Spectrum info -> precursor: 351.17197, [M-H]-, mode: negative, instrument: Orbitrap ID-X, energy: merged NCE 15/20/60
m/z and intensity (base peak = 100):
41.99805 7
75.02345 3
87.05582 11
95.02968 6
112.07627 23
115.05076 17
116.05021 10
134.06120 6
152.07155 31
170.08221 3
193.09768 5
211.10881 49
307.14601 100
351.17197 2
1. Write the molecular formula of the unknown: C18H25FN2O4
2. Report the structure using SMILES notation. CC(O)C(NC(=O)C1CCCC1)C(=O)NCC(O)c1ccccc1F
